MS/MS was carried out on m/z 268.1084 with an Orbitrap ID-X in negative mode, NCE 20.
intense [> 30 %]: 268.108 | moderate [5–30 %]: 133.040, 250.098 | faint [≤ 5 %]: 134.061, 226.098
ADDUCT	[M-H]-
FORMULA	C15H15N3O2
SMILES	CC(=O)Nc1ccc(C(=O)Nc2ccccc2N)cc1
NAME	Tacedinaline
